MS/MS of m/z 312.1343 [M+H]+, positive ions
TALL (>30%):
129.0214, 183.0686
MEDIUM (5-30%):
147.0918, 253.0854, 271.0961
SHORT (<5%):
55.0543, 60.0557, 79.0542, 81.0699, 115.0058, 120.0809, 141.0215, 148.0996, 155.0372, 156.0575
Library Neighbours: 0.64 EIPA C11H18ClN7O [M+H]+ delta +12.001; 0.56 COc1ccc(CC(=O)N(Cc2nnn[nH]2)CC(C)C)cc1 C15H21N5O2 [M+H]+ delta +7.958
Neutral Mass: 311.1261
Candidate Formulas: C14H21ClF3NO (+2.1 ppm), C12H18ClN7O (+2.9 ppm), C11H18N7O2P (+3.4 ppm), C12H26ClN3S2 (+4.4 ppm); 17 CHNOPSFCl formulas within 5 ppm
Formula: C12H18ClN7O
Fragments: 253.0854 C11H14ClN4O+; 55.0543 C4H7+
Groups: guanidine, aryl chloride
Name: n,n-hexamethyleneamiloride
Smiles: NC(N)=NC(=O)c1nc(Cl)c(N2CCCCCC2)nc1N
Instrument: Orbitrap ID-X
Collision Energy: NCE 60
